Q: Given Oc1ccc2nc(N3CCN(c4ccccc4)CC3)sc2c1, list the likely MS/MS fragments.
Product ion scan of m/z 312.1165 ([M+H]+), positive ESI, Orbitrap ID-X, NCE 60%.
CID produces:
103.054 11 C8H7+
104.049 13 C7H6N+
118.065 32 C8H8N+
120.080 71 C8H10N+
125.005 16
152.016 30 C7H6NOS+
166.032 34
193.043 100 C9H9N2OS+
